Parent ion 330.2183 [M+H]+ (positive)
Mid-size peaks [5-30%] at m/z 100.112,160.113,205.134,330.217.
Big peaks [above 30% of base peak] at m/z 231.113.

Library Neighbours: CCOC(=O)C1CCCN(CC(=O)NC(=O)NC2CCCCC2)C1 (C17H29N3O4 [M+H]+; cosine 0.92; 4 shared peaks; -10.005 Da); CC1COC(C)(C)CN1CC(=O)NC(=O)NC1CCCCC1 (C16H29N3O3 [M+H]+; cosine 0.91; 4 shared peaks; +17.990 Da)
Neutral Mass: 329.2103
Formula: C19H27N3O2
Smiles: O=C(CN1CCC(c2ccccc2)C1)NC(=O)NC1CCCCC1
Name: 1-cyclohexyl-3-[2-(3-phenylpyrrolidin-1-yl)acetyl]urea
Instrument: Bruker timsTOF Pro 2
Collision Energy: 20 eV
Ccs: 192.0
